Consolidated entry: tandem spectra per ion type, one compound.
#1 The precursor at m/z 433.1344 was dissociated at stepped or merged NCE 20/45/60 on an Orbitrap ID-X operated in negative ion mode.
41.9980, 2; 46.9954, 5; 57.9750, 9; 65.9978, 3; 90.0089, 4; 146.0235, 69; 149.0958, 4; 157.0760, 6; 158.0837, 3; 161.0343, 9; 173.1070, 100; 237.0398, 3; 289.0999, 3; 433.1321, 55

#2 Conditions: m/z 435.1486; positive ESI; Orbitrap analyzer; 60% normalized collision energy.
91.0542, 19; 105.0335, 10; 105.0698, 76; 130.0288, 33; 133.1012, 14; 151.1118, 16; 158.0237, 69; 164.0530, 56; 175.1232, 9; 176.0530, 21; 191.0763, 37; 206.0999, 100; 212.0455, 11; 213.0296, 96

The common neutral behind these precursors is 434.1417 from 433.1344 as [M-H]-; 434.1413 from 435.1486 as [M+H]+.
1. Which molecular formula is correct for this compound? C23H22N4O3S
2. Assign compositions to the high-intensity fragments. from the [M+H]+ precursor, 151.1118 C10H15O+; 133.1012 C10H13+; 105.0698 C8H9+; 105.0335 C7H5O+; 91.0542 C7H7+
3. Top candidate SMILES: CSc1nc(Oc2cc(C)cc(C(C)C)c2)cc(-n2[nH]c(=O)c3ccccc3c2=O)n1
